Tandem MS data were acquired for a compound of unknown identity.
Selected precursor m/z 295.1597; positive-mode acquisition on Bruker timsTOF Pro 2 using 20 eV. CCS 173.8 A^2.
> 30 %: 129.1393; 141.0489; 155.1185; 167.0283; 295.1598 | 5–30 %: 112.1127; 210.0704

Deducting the [M+H]+ adduct from the precursor gives 295.1597 - 1.0073 = 294.1524 Da.
The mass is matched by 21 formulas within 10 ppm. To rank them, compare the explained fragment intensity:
C14H22N4OS +3.4 ppm, 100%
C13H24ClFN2O2 +4.7 ppm, 83%
C11H23FN4O2S -0.5 ppm, 74%
Fragment-based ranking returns C14H22N4OS; error = +3.4 ppm, RDBE = 6.
Proposed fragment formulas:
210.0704 C9H12N3OS+, loss of piperidine (C5H11N)
167.0283 C7H7N2OS+, loss of C7H16N2
155.1185 C8H15N2O+, loss of C6H8N2S
141.0489 C6H9N2S+, loss of C8H14N2O
129.1393 C7H17N2+, loss of C7H6N2OS
112.1127 C7H14N+, loss of C7H9N3OS
Assign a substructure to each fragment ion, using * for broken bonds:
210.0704 *CCNC(=O)Nc1ccc(SC)cn1
167.0283 *C(=O)Nc1ccc(SC)cn1
155.1185 *C(=O)NCCN1CCCCC1
141.0489 *Nc1ccc(SC)cn1
Assigned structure CSc1ccc(NC(=O)NCCN2CCCCC2)nc1; molecular formula C14H22N4OS.
